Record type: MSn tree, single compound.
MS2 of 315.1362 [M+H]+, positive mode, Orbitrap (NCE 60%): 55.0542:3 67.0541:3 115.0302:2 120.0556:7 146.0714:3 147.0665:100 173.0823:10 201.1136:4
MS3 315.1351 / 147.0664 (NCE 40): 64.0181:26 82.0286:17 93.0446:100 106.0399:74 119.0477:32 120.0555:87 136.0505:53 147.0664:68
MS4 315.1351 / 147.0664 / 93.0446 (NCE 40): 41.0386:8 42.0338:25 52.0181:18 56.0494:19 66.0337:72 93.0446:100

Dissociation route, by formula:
C15H16FN6O+, minus C8H9FN2O gives C7H7N4+, minus C2H2N2 gives C5H5N2+
Write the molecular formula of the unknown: C15H15FN6O
Translate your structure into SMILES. c1nc(OC2CCN(c3nccn4nccc34)CC2)ncc1F
